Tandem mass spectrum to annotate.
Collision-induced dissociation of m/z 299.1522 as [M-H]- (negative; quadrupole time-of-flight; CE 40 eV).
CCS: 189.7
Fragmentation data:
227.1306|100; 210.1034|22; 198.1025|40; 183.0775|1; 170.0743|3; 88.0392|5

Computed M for [M-H]-: 299.1522 + 1.0073 = 300.1595
Even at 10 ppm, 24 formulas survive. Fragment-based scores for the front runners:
C14H25N2O3P -2.7 ppm, 100%
C16H20N4O2 +2.8 ppm, 99%
C8H24N6O4S +5.0 ppm, 98%
C9H17FN10O +8.0 ppm, 99%
Coverage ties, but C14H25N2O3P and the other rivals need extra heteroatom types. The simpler C16H20N4O2 is right (+2.8 ppm; RDBE 9).
The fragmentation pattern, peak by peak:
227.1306 C13H15N4-, loss of C3H4O2
210.1034 C13H12N3-, loss of C3H7NO2
198.1025 C12H12N3-, loss of C4H7NO2
88.0392 C3H6NO2-, loss of C13H13N3
Verdict: COCC(=O)N1CCC(c2cc(-c3ccncc3)[nH]n2)CC1 (formula C16H20N4O2).
